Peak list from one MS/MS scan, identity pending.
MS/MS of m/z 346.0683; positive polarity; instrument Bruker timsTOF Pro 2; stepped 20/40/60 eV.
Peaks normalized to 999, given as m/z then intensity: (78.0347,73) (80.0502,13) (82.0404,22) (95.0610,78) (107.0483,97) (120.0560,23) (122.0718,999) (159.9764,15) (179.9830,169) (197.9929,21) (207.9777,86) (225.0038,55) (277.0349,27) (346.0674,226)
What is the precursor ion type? [M+H]+
Molecular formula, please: C13H11ClF3N5O
Give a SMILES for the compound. O=C(NC1(c2nnc[nH]2)CCC1)c1ncc(C(F)(F)F)cc1Cl
Compound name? 3-chloro-N-[1-(4H-1,2,4-triazol-3-yl)cyclobutyl]-5-(trifluoromethyl)pyridine-2-carboxamide
